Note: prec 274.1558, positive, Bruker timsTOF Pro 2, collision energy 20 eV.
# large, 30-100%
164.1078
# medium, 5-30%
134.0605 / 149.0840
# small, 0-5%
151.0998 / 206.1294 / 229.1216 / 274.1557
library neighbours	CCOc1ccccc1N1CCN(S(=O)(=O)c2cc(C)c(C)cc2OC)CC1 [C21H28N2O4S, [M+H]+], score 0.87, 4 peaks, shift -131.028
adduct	[M+H]+
formula	C15H19N3O2
fragments	164.1078 C10H14NO+, 149.0840 C9H11NO+, 134.0605 C8H8NO+
groups	aniline nitrogen, benzene ring
smiles	CCOc1ccccc1N(C)Cc1noc(C2CC2)n1
